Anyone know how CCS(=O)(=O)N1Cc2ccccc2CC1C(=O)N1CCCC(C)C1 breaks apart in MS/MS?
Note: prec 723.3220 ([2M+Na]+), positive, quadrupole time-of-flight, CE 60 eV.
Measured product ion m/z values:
373.1558 → 1.00 [C18H26N2NaO3S+]; 224.0756 → 0.03 [C11H14NO2S+]; 189.0904 → 0.16
Collision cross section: 261.5
